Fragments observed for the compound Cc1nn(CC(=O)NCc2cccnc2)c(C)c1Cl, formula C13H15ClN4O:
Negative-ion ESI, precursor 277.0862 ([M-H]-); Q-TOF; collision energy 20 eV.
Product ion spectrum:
105.0452	14
129.0232	33
133.0415	14
143.0367	15
143.0404	18
169.0252	2
277.0859	100
CCS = 166.7
